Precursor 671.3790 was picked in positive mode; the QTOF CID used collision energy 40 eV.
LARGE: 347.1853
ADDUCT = [2M+Na]+
FORMULA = C19H24N4O
FRAGMENTS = 347.1853 C19H24N4NaO+
